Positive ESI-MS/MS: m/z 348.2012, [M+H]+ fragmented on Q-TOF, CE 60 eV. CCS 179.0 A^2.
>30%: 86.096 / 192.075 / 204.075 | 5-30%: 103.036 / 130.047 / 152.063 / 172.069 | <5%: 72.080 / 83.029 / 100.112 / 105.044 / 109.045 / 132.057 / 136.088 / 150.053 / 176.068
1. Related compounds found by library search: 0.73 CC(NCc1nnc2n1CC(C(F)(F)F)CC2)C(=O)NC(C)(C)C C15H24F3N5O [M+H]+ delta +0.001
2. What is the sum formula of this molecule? C15H24F3N5O
3. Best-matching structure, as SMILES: CCN(CC)C(=O)C(C)NCc1nnc2n1CC(C(F)(F)F)CC2
